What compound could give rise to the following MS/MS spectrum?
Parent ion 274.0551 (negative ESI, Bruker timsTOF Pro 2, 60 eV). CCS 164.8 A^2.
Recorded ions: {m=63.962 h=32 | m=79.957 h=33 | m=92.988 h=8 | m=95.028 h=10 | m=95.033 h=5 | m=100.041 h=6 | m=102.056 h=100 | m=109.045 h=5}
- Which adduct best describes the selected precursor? [M-H]-
- State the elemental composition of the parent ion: C11H13FNO4S-
- What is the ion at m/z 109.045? C7H6F-
- Going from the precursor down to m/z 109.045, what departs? C4H7NO4S
- Which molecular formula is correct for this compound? C11H14FNO4S
- Count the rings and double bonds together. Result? 5
- What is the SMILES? CC(C(=O)O)N(C)S(=O)(=O)Cc1ccc(F)cc1
